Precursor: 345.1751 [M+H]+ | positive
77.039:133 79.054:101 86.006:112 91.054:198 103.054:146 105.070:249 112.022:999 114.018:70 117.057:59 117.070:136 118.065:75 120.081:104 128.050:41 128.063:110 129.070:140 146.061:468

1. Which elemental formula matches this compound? C18H24N4OS
2. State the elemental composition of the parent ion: C18H25N4OS+
3. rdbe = 9
4. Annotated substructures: tertiary amine, urea, benzene ring, pyrrolidine, thiazole
5. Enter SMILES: CC(NC(=O)NCc1cccc(CN2CCCC2)c1)c1nccs1
6. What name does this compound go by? 1-({3-[(pyrrolidin-1-yl)methyl]phenyl}methyl)-3-[1-(1,3-thiazol-2-yl)ethyl]urea
7. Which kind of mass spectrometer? Bruker timsTOF Pro 2
8. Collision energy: 60 eV
9. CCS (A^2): 173.8
